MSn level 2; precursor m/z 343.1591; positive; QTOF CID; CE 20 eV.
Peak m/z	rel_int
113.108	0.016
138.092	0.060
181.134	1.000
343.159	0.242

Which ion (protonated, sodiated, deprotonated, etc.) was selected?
[M+H]+
Candidate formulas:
C18H22N4OS (+1.1 ppm), C13H17F3N8 (-2.9 ppm), C9H21F2N8O2P (+7.3 ppm), C22H24ClF (-9.4 ppm); 54 CHNOPSFCl formulas within 10 ppm
Predicted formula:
C18H22N4OS
Can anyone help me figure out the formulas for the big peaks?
181.134 C10H17N2O+, 138.092 C8H12NO+
Which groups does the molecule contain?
amide; tertiary amine; benzene ring; piperidine
SMILES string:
O=C(NC1CCN(Cc2nnc(-c3ccccc3)s2)CC1)C1CC1
